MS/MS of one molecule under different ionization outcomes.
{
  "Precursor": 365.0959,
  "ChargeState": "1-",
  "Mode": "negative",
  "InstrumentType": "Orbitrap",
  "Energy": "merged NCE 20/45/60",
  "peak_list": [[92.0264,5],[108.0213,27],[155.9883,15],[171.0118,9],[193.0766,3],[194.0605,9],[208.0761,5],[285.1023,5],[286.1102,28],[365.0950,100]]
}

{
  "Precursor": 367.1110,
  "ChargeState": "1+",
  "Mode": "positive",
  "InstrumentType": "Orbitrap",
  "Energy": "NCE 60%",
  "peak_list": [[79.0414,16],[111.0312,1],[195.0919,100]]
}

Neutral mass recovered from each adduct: 366.1032 from 365.0959 as [M-H]-, 366.1037 from 367.1110 as [M+H]+.
{"formula": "C20H18N2O3S", "fragments": "from the [M-H]- precursor, 171.0118 C7H7O3S-; 155.9883 C6H4O3S-; 92.0264 C6H4O-", "smiles": "COc1ccc(S(=O)(=O)Nc2ccccc2C=Cc2ccncc2)cc1"}
